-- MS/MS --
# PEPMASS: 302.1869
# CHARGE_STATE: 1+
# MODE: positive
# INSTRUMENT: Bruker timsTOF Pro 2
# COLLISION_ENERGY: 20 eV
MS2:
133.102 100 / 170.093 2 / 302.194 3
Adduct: [M+H]+
Candidate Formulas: C9H25ClFN7O (+1.0 ppm), C17H23N3O2 (+2.0 ppm), C16H28ClNO2 (-4.1 ppm), C10H20FN9O (+7.1 ppm); 14 CHNOPSFCl formulas within 10 ppm
Formula: C17H23N3O2
Fragments: 133.102 C10H13+
Smiles: Cc1cc(C)c(CN2CCN3C(=O)C(=O)NCC3C2)cc1C
Name: 8-[(2,4,5-trimethylphenyl)methyl]-octahydro-1H-[1,4]diazino[1,2-a]pyrazine-3,4-dione
